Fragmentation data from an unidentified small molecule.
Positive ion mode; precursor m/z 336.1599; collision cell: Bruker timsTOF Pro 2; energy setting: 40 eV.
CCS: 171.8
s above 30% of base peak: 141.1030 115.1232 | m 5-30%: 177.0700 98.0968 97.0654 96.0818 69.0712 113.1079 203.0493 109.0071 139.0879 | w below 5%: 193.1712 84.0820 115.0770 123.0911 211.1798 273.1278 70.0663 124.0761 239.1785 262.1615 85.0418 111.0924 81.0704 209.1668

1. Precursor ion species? [M+H]+
2. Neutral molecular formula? C13H25N3O5S
3. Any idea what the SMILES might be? CCC(CC)(C(=O)O)C(=O)N1CCCC(CNS(N)(=O)=O)C1
